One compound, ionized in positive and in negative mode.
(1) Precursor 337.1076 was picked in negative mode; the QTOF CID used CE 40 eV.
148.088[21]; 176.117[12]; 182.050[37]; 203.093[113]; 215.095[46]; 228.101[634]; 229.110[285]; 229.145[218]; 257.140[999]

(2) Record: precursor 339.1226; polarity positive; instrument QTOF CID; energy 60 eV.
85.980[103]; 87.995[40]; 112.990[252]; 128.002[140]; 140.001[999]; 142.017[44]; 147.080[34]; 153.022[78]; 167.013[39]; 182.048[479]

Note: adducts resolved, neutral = 338.1149 from 337.1076 as [M-H]-; 338.1153 from 339.1226 as [M+H]+.
Q: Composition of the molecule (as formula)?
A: C15H19ClN4O3
Q: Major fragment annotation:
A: from the [M-H]- precursor, 257.140 C14H17N4O-, 229.145 C13H17N4-, 229.110 C12H13N4O-, 203.093 C10H11N4O-, 182.050 C8H9ClN3-
Q: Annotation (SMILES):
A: O=C(NC1(C(=O)O)CCCC1)c1nc(N2CCCC2)ncc1Cl
